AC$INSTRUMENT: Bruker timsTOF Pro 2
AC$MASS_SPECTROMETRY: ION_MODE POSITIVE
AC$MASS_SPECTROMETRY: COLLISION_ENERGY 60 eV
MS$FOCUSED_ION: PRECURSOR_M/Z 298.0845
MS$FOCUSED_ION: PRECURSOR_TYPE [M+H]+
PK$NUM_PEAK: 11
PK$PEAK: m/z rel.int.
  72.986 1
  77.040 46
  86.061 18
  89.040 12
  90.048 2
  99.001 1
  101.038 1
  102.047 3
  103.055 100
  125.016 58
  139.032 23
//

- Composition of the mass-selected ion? C14H17ClNO4+
- Peak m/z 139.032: C8H8Cl+
- Product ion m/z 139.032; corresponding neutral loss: C6H9NO4
- Any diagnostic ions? 125.016 = chlorobenzyl, 77.040 = phenyl
- Assigned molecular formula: C14H16ClNO4
- How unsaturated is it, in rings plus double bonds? 7
- Any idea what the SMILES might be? O=C(O)C1CN(C(=O)CCc2ccccc2Cl)CCO1
